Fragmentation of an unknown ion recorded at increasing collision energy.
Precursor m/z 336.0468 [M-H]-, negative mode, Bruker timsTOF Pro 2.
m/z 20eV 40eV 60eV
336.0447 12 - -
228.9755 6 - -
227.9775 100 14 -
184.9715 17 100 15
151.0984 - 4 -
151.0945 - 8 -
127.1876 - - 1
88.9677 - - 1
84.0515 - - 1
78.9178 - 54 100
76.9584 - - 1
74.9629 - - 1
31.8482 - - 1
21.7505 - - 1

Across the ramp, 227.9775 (C7H7BrN3O-) is the base peak at the low end and 78.9178 (Br-) at the high end.
{"formula": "C13H16BrN5O", "smiles": "n1[nH]c(C(=O)NCc2nc(C)c(C)[nH]2)c(Br)c1C1CC1", "name": "4-bromo-3-cyclopropyl-N-[(4,5-dimethyl-1H-imidazol-2-yl)methyl]-1H-pyrazole-5-carboxamide"}
